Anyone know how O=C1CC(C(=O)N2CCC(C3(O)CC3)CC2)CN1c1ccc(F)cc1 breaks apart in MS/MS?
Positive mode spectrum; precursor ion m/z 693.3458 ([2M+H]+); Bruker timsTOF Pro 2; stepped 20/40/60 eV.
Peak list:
idx mass INTENSITY ion
1 347.176 100.0 C19H24FN2O3+
2 224.129 26.7 C12H18NO3+
3 124.112 15.9 C8H14N+
4 124.056 13.7 C7H7FN+
5 196.134 5.8
CCS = 260.0
